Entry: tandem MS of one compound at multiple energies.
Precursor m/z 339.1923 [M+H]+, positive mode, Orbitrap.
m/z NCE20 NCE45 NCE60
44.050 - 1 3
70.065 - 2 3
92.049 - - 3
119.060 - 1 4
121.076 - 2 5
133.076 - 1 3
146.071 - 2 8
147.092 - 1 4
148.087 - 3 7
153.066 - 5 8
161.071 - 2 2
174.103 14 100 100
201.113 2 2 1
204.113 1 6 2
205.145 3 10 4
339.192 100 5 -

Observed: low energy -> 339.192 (C18H23N6O+) base peak; high energy -> 174.103 (C10H12N3+) base peak.
Which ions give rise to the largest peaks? 174.103 C10H12N3+. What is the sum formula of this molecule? C18H22N6O. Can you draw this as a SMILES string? CN(C(=O)c1cc(C2CC2)[nH]n1)C1CN(c2cc3c(nn2)CCC3)C1.
